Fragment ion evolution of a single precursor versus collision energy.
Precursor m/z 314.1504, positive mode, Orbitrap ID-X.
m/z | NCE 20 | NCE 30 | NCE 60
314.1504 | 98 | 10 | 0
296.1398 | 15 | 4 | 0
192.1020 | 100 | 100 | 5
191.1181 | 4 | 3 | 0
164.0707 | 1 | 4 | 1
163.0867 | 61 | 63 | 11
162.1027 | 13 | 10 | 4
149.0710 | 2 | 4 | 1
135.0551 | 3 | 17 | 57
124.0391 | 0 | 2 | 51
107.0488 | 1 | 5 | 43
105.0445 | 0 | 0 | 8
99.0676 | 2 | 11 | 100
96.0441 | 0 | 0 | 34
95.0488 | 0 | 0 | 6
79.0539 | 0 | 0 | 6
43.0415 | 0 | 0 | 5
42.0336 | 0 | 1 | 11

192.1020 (C11H14NO2+) dominates at low energy and 99.0676 (C5H9NO+) at high energy.
Which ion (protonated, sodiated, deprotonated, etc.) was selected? [M+H]+
Key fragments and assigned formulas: 296.1398 C17H18N3O2+; 192.1020 C11H14NO2+; 163.0867 C9H11N2O+; 162.1027 C9H12N3+; 135.0551 C7H7N2O+; 124.0391 C6H6NO2+; 107.0488 C7H7O+; 99.0676 C5H9NO+
Provide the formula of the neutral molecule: C17H19N3O3
Canonical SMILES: O=C(COc1ccccc1)NCCCNC(=O)c1ccccn1
Compound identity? N-{3-[(2-phenoxyacetyl)amino]propyl}-2-pyridinecarboxamide
